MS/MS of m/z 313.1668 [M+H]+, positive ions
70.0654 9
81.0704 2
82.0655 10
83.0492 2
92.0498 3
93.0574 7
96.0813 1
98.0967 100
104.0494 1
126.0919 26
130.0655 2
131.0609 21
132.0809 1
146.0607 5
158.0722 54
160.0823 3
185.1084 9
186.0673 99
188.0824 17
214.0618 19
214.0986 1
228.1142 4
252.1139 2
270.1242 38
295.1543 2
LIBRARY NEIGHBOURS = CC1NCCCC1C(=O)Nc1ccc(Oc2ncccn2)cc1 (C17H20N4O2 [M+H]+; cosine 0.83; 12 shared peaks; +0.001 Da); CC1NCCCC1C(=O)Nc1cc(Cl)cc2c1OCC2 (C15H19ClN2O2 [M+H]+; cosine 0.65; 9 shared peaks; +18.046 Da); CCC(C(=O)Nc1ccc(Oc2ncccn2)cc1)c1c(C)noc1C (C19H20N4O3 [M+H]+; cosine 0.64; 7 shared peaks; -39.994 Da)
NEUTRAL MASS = 312.1586
CANDIDATE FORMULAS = C17H20N4O2 (+2.9 ppm), C13H25FO7 (+3.5 ppm), C12H26FN2O4P (-6.1 ppm), C14H24N4O2S (-7.9 ppm); 31 CHNOPSFCl formulas within 10 ppm
FORMULA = C17H20N4O2
PRECURSOR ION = C17H21N4O2+
FRAGMENTS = 270.1242 C15H16N3O2+, 186.0673 C10H8N3O+, 158.0722 C9H8N3+, 126.0919 C7H12NO+, 98.0967 C6H12N+
SMILES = CC1NCCCC1C(=O)Nc1ccc(Oc2cnccn2)cc1
NAME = 2-methyl-N-[4-(pyrazin-2-yloxy)phenyl]piperidine-3-carboxamide
INSTRUMENT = Bruker timsTOF Pro 2
COLLISION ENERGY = 40 eV
CCS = 185.9
